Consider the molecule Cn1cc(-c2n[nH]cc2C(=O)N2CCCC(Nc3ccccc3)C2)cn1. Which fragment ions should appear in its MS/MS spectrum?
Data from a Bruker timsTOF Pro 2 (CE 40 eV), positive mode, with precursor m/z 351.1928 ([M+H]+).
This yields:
Tall (>30%)	84.0810 [C5H10N+] / 175.0621 [C8H7N4O+]
Medium (5-30%)	148.0512 [C7H6N3O+]
Short (<5%)	120.0566 [C6H6N3+] / 134.0357 [C6H4N3O+]
CCS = 183.2
